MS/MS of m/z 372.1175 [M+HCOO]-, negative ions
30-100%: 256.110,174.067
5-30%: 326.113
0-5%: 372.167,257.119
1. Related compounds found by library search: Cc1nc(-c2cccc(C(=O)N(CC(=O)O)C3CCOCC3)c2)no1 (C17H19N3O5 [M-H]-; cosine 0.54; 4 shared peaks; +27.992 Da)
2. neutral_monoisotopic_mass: 327.1195
3. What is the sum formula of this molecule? C15H16F3N3O2
4. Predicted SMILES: Cc1ccc(-c2noc(N3CCC(O)(C(F)(F)F)CC3)n2)cc1
5. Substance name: 1-[3-(4-methylphenyl)-1,2,4-oxadiazol-5-yl]-4-(trifluoromethyl)piperidin-4-ol
6. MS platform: Bruker timsTOF Pro 2
7. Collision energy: 20 eV
8. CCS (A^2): 188.8
